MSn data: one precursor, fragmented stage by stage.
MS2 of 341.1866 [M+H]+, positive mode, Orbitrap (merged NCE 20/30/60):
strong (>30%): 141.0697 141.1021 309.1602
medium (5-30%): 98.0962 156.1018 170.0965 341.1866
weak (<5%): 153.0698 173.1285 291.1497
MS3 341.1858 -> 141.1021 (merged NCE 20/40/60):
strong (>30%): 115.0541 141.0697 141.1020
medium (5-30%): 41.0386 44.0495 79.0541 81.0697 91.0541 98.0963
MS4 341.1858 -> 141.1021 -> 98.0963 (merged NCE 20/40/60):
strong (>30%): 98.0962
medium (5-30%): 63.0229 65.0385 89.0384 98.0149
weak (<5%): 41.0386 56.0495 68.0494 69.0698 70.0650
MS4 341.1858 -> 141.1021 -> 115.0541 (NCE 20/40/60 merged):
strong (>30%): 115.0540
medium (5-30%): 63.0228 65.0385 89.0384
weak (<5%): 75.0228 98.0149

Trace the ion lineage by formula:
C20H25N2O3+ -(C13H12O2)-> C7H13N2O+ -(CHNO)-> C6H12N+
Elemental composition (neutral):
C20H24N2O3
Report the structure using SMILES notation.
COC(=O)N1CCC(CNC(=O)Cc2cccc3ccccc23)CC1
